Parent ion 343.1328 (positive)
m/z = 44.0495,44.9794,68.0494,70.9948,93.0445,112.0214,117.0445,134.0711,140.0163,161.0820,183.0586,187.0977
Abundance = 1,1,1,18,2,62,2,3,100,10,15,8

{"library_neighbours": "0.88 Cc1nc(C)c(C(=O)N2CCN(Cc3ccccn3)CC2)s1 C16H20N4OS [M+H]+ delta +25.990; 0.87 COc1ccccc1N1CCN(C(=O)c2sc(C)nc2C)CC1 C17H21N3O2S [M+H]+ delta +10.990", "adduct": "[M+H]+", "neutral_mass": "342.1263", "candidate_formulas": "C11H18F4N6S (+1.6 ppm), C12H23FN2O6S (-1.6 ppm), C16H18N6OS (-2.2 ppm); 39 CHNOPSFCl formulas within 5 ppm", "formula": "C16H18N6OS", "fragments": "187.0977 C10H11N4+, 183.0586 C8H11N2OS+, 161.0820 C8H9N4+, 140.0163 C6H6NOS+, 112.0214 C5H6NS+", "rdbe": "11", "smiles": "Cc1nc(C)c(C(=O)NCCNc2cc(-n3cccc3)ncn2)s1", "instrument": "Orbitrap ID-X", "collision_energy": "60% (normalized)"}
